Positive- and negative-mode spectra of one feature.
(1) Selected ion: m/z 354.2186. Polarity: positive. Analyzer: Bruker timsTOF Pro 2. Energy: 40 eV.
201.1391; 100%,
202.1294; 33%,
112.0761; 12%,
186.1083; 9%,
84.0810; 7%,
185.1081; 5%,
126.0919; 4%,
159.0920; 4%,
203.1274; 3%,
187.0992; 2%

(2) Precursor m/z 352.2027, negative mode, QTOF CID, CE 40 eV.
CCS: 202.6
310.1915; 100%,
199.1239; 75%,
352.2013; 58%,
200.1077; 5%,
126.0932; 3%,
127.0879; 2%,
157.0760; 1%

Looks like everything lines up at 353.2113 from 354.2186 as [M+H]+; 353.2100 from 352.2027 as [M-H]- neutral.
Formula	C21H27N3O2
Fragments	from the [M+H]+ precursor, 201.1391 C13H17N2+, 185.1081 C12H13N2+, 126.0919 C7H12NO+, 112.0761 C6H10NO+, 84.0810 C5H10N+
Smiles	CC(=O)N1CCC(C(=O)Nc2c(C(C)C)c(C)nc3ccccc23)CC1
